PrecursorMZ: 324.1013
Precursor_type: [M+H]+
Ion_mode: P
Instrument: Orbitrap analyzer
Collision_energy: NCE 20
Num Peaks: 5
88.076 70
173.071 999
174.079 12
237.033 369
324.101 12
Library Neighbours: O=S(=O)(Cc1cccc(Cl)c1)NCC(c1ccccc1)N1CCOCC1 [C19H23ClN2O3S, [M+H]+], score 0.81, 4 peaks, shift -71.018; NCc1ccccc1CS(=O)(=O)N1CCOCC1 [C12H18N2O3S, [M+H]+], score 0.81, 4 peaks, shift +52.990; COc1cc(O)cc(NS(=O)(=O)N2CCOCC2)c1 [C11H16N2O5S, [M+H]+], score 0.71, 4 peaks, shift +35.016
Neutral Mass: 323.0940
Formula: C14H17N3O4S
Fragments: 237.033 C10H9N2O3S+; 173.071 C10H9N2O+; 88.076 C4H10NO+
Groups: methoxy; aniline nitrogen; sulfonamide; benzene ring; pyridine; morpholine
Smiles: COc1ccc2cccc(NS(=O)(=O)N3CCOCC3)c2n1
